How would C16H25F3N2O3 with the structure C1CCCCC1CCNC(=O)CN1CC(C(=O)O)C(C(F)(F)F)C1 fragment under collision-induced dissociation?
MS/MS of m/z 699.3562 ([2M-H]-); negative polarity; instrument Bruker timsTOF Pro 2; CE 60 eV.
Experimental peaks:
dominant, above 30% of base peak at m/z 265.172, 289.156, 349.175.
intermediate, 5-30% at m/z 136.040, 168.139, 193.133, 217.134, 217.171, 245.166, 285.181, 329.168.
minor, below 5% at m/z 92.051, 193.139, 209.130.
